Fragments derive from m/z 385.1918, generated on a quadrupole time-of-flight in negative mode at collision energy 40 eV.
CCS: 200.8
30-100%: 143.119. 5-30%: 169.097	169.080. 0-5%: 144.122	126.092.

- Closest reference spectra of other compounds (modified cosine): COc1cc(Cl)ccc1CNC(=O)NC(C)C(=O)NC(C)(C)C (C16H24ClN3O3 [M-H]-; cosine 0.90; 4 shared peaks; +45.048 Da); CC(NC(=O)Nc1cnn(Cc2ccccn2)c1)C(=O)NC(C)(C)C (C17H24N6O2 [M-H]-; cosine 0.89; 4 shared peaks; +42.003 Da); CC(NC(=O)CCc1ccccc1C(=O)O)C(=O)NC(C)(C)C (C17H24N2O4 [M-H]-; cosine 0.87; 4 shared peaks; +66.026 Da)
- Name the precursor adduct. [M+HCOO]-
- What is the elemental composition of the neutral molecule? C16H28N4O2S
- Give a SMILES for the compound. c1(C(C)(C)C)nc(CNC(=O)NC(C)C(=O)NC(C)CC)cs1
